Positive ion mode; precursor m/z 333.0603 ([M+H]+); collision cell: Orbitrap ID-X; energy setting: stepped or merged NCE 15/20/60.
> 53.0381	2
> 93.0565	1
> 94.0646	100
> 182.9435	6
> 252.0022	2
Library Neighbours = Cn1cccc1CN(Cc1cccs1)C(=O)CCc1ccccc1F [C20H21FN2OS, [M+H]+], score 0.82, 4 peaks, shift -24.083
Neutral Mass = 332.0524
Formula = C16H17BrN2O
Fragments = 182.9435 C7H4BrO+; 94.0646 C6H8N+
Smiles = Cn1cccc1CN(C(=O)c1ccccc1Br)C1CC1
